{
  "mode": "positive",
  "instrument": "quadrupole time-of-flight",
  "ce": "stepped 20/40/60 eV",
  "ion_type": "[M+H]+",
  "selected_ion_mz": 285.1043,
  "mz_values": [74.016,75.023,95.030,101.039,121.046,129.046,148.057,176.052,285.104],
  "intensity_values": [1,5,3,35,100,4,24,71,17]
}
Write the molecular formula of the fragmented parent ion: C16H14FN2O2+. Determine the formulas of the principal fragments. 176.052 C10H7FNO+, 148.057 C9H7FN+, 75.023 C6H3+. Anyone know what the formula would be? C16H13FN2O2. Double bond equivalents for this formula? 11. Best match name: 1-{[2-(4-fluorophenyl)-1,3-oxazol-4-yl]methyl}-3-methyl-1,2-dihydropyridin-2-one. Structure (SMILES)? Cc1cccn(Cc2coc(-c3ccc(F)cc3)n2)c1=O.
